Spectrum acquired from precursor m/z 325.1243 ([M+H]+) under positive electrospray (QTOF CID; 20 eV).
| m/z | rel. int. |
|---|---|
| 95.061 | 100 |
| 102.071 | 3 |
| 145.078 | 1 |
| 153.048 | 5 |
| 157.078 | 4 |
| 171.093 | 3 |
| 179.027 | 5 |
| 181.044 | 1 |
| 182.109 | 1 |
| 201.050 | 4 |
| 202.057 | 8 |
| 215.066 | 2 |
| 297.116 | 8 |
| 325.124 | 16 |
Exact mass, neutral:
324.1169
Composition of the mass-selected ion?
C13H18FN6OS+
Fragmentation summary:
179.027 C8H7N2OS+, 157.078 C7H10FN2O+, 95.061 C5H7N2+
How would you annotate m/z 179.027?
C8H7N2OS+
Which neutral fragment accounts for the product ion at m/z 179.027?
C5H11FN4
Assigned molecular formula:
C13H17FN6OS
Index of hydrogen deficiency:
8
Groups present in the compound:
amide; tertiary amine; pyrrolidine; pyrazole
Compound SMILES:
O=C(NCC1CC(F)CN1Cc1ccnn1C)c1cnns1
